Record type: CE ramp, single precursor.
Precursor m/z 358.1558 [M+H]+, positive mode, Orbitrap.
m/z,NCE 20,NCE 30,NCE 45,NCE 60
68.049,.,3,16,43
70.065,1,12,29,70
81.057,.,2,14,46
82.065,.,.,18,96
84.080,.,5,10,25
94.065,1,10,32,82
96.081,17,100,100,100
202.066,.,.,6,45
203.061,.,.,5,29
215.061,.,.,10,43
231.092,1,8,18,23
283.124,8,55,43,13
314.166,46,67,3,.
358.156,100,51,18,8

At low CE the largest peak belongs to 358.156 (C19H21FN3O3+); by high CE, 96.081 (C6H10N+) is largest.
FORMULA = C19H20FN3O3
NAME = Danofloxacin
SMILES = CN1CC2CC1CN2c1cc2c(cc1F)c(=O)c(C(=O)O)cn2C1CC1
